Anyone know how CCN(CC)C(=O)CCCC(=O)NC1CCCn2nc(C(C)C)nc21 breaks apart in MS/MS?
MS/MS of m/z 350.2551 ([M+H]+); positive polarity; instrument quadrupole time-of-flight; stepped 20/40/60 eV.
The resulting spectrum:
big peaks, >30%: 350.255 [C18H32N5O2+] 170.118 [C9H16NO2+] 164.119 [C9H14N3+] 142.123 [C8H16NO+]
mid-size peaks, 5-30%: 100.076 [C5H10NO+] 72.045 [C3H6NO+] 68.050 [C4H6N+]
small peaks, <5%: 277.166 [C14H21N4O2+] 181.145 [C9H17N4+] 122.072 [C6H8N3+] 97.077 74.097 [C4H12N+]
Collision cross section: 183.3
